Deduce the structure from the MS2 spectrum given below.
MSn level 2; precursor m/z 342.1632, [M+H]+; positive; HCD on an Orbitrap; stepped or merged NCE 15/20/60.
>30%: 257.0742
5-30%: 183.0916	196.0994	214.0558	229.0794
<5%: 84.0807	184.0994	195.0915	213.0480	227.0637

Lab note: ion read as [M+H]+, so M = 342.1632 - 1.0073 = 341.1559 Da.
Accurate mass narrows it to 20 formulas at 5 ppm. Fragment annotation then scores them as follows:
C11H19N9O4 -0.2 ppm, 84%
C18H25ClFNO2 +0.4 ppm, 84%
C9H21F2N9OS +0.4 ppm, 86%
C19H23N3OS -0.8 ppm, 100%
C13H22F3N3O4 -0.9 ppm, 84%
We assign C19H23N3OS, which fits the MS/MS peaks best (-0.8 ppm; RDBE = 10).
Working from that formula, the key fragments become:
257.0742 C14H13N2OS+, loss of piperidine (C5H11N)
229.0794 C13H13N2S+, loss of C6H11NO
214.0558 C12H10N2S+, loss of C7H14NO
184.0994 C12H12N2+, loss of C7H12NOS
183.0916 C12H11N2+, loss of C7H13NOS
With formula C19H23N3OS, the structure that explains the spectrum is Cc1ccc(-c2ccc(SCC(=O)N3CCCCC3)nn2)c(C)c1.
